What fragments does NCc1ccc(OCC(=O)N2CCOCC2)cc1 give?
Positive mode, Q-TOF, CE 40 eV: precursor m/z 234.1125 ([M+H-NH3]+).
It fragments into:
strong (>30%): 100.0759 [C5H10NO+]
medium (5-30%): 70.0650 [C4H8N+] 86.0606 [C4H8NO+]
weak (<5%): 72.0812 [C4H10N+]
